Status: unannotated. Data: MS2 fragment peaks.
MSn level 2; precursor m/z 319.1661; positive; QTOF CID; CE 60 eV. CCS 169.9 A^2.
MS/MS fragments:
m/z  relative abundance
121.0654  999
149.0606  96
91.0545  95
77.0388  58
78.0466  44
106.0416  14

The [M+H]+ assignment implies a neutral mass of 319.1661 - 1.0073 = 318.1588 Da.
How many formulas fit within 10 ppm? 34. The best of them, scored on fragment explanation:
C17H22N2O4 +2.7 ppm, 100%
C17H23ClN4 -7.2 ppm, 100%
C22H22O2 -9.9 ppm, 100%
No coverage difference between C17H22N2O4 and C22H22O2 was observed; formula = C17H22N2O4 (+2.7 ppm, RDBE 8).
Key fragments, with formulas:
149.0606 C9H9O2+, loss of C8H14N2O2
121.0654 C8H9O+, loss of C9H14N2O3
91.0545 C7H7+, loss of C10H16N2O4; benzyl/tropylium
78.0466 C6H6+, loss of C11H17N2O4
77.0388 C6H5+, loss of C11H18N2O4; phenyl
Matched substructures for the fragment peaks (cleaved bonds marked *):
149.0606 *C1COc2cc(OC)ccc21
121.0654 *c1ccc2c(c1)OCC2*
ID: c12ccc(OC)cc1OCC2CC(=O)N1CCCNC(=O)C1C  FORMULA: C17H22N2O4
